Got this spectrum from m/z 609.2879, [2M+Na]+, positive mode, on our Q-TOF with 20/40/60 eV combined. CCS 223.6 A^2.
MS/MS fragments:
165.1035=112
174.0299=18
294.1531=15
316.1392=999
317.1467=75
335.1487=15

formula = C13H19N5O3
precursor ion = C26H38N10NaO6+
groups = lactam, methoxy, urea, piperazine, pyrimidine
smiles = COc1nccc(NC(=O)N2CCNC(=O)C2C(C)C)n1
